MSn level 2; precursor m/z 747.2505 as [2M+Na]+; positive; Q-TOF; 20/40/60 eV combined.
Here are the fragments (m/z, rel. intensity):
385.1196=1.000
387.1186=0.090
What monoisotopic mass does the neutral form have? 362.1300
Determine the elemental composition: C18H22N2O4S
